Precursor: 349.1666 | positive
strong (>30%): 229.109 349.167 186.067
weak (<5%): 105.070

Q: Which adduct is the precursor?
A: [M+H]+
Q: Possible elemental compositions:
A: C20H20N4O2 (+2.0 ppm), C12H21F5N4O2 (+2.5 ppm), C17H24ClF3N2 (+3.8 ppm), C15H20F4N4O (+5.7 ppm), C17H26F2O3S (+6.5 ppm); 63 CHNOPSFCl formulas within 10 ppm
Q: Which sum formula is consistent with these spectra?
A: C20H20N4O2
Q: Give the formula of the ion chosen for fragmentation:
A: C20H21N4O2+
Q: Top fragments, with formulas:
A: 229.109 C12H13N4O+, 186.067 C10H8N3O+
Q: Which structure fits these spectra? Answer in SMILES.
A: Cc1nnc(-c2ccc(C(=O)N3CCOCC3c3ccccc3)cc2)[nH]1
Q: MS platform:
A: Bruker timsTOF Pro 2
Q: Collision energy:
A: 20 eV
Q: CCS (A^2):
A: 188.2
